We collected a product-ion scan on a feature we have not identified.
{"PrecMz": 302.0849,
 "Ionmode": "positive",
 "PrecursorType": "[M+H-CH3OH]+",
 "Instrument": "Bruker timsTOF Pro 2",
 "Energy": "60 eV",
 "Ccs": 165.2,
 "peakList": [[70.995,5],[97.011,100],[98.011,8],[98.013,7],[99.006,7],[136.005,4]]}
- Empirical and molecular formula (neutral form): C17H19NO4S
- Best-matching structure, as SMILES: COCCN(Cc1cccs1)C(=O)c1ccc2c(c1)OCCO2
- Name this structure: N-(2-methoxyethyl)-N-[(thiophen-2-yl)methyl]-2,3-dihydro-1,4-benzodioxine-6-carboxamide
